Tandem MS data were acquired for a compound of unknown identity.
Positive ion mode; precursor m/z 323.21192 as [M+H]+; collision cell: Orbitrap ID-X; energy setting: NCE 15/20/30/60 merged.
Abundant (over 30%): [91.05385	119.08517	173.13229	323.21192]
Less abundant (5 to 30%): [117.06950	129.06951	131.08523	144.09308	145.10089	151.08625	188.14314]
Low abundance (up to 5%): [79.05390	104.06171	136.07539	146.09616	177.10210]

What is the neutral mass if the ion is [M+H]+? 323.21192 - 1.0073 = 322.2046 Da.
Formula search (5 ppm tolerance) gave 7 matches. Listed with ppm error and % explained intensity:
C21H26N2O +0.4 ppm, 100%
C13H28ClFN6 -0.5 ppm, 8%
C11H24F2N8O +1.6 ppm, 35%
C18H27FN2O2 -3.1 ppm, 100%
C19H31O2P -4.7 ppm, 89%
Equal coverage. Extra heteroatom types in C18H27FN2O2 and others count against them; C21H26N2O stands (+0.4 ppm, RDBE 10).
Observed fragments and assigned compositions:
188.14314 C13H18N+, loss of C8H9NO
173.13229 C13H17+, loss of C8H10N2O
119.08517 C9H11+, loss of C12H16N2O
117.06950 C9H9+, loss of C12H18N2O
91.05385 C7H7+, loss of C14H20N2O; benzyl/tropylium
Fragment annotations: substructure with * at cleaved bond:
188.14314 *N=CC(C)(C)Cc1ccc(CC)cc1
119.08517 *Cc1ccc(CC)cc1
117.06950 *Cc1ccc(CC)cc1
91.05385 *Cc1ccccc1
Result: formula C21H26N2O, SMILES CCc1ccc(CC(C)(C)C=NNC(=O)Cc2ccccc2)cc1
